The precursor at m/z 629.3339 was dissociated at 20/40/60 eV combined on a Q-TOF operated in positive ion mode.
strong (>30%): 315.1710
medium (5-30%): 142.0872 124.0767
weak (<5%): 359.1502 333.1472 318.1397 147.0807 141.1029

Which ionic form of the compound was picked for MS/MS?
[2M+H]+
Give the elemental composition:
C18H22N2O3
Which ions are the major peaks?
315.1710 C18H23N2O3+; 147.0807 C10H11O+; 124.0767 C7H10NO+
Anyone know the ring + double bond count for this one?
9
Molecular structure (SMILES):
O=C(C1CCCc2c(O)cccc21)N1CC(N2CCCC2=O)C1
